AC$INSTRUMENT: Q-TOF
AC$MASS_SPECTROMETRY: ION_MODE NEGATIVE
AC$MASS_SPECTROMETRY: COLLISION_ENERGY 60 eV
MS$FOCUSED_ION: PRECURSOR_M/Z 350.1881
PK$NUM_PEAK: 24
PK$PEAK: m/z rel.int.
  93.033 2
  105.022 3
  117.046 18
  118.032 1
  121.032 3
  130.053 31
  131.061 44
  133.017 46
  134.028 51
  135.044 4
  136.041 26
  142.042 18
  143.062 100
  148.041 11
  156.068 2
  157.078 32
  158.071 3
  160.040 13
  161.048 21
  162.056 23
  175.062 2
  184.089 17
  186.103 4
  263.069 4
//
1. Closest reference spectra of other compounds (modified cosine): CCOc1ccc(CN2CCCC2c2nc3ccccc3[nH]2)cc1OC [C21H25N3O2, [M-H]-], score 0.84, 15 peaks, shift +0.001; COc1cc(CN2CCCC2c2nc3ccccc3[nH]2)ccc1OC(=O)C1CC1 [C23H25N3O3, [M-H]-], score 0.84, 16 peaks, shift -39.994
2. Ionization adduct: [M-H]-
3. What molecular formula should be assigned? C21H25N3O2
4. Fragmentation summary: 157.078 C10H9N2-, 143.062 C9H7N2-, 131.061 C8H7N2-
5. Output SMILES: CCOc1cc(CN2CCCC2c2nc3ccccc3[nH]2)ccc1OC
6. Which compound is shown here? 2-{1-[(3-ethoxy-4-methoxyphenyl)methyl]pyrrolidin-2-yl}-1H-1,3-benzodiazole
